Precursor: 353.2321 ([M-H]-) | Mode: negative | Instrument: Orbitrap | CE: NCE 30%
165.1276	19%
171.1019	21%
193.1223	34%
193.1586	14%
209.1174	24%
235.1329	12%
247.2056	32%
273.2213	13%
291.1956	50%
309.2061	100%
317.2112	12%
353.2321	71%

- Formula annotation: C20H34O5
- The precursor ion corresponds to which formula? C20H33O5-
- Can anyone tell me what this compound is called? (Z)-7-[(1R,3R,5S)-3,5-dihydroxy-2-[(E,3S)-3-hydroxyoct-1-enyl]cyclopentyl]hept-5-enoic acid
- Predicted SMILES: CCCCCC(O)C=CC1C(O)CC(O)C1CC=CCCCC(=O)O
- Organisms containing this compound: Larix sibirica, Homo sapiens, Allium sativum and 2 more
